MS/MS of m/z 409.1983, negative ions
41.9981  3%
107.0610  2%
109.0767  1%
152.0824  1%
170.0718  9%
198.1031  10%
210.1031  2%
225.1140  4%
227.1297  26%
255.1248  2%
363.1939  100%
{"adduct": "[M+HCOO]-", "formula": "C20H24N6O", "neutral_losses": "CH2O2 (formic acid from the adduct) to 363.1939", "groups": "amide; benzene ring; piperidine; imidazole", "smiles": "CC(C)(C(=O)N1CCC(c2nc(-c3ccccc3)n[nH]2)CC1)c1cnc[nH]1", "instrument": "Orbitrap ID-X", "collision_energy": "NCE 15/20/60 merged"}
